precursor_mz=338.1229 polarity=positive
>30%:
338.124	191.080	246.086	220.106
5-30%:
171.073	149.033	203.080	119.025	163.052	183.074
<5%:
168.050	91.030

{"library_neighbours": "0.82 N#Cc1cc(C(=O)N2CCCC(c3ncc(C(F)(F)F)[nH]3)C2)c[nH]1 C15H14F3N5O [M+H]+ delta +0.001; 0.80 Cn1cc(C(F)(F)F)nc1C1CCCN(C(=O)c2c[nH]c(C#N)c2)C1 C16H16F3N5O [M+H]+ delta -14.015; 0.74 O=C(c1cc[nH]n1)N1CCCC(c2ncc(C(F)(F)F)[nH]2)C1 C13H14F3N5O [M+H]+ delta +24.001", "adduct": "[M+H]+", "formula": "C15H14F3N5O", "fragments": "246.086 C10H11F3N3O+; 220.106 C9H13F3N3+; 191.080 C8H10F3N2+", "groups": "amide; nitrile; piperidine; imidazole; trifluoromethyl", "smiles": "N#Cc1c[nH]c(C(=O)N2CCCC(c3ncc(C(F)(F)F)[nH]3)C2)c1", "name": "5-{3-[5-(trifluoromethyl)-1H-imidazol-2-yl]piperidine-1-carbonyl}-1H-pyrrole-3-carbonitrile", "instrument": "Bruker timsTOF Pro 2", "collision_energy": "20/40/60 eV combined", "ccs": "178.8"}
